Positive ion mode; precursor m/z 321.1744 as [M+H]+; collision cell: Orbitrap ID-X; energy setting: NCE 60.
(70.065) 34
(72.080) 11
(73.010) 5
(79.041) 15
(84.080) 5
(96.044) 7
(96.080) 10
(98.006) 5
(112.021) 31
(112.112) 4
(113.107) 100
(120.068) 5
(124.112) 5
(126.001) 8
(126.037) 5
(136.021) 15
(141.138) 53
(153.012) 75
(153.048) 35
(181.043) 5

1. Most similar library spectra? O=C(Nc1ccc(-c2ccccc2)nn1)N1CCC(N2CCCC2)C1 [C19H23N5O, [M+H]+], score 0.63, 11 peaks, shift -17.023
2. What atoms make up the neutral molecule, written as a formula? C16H24N4OS
3. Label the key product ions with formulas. 153.048 C7H9N2S+, 153.012 C6H5N2OS+, 141.138 C8H17N2+, 113.107 C6H13N2+, 70.065 C4H8N+
4. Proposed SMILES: Cc1nsc(NC2CC2)c1C(=O)N1CCC(N2CCCC2)C1
